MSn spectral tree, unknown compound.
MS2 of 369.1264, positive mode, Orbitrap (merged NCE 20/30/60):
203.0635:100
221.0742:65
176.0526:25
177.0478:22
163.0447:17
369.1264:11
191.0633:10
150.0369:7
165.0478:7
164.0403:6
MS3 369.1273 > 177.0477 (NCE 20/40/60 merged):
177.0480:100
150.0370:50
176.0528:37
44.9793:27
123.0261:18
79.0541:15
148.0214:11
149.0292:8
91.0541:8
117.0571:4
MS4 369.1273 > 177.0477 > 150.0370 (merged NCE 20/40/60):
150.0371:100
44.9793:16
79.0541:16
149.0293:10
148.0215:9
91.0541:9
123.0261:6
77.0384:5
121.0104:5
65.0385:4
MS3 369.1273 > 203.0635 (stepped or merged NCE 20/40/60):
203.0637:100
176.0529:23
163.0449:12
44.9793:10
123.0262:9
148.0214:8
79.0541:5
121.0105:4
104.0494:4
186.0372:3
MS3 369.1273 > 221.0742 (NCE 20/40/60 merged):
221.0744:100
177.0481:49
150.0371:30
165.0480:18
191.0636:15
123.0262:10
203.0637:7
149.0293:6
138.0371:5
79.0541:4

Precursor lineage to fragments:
C20H21N2O3S+ -(C11H12O3)-> C9H9N2S+ -(CHN)-> C8H8NS+
C20H21N2O3S+ -(C9H10O3)-> C11H11N2S+
C20H21N2O3S+ -(C9H8O2)-> C11H13N2OS+
ADDUCT	[M+H]+
FORMULA	C20H20N2O3S
SMILES	Cc1cccc2sc(N3CC(OC(=O)C(C)Oc4ccccc4)C3)nc12
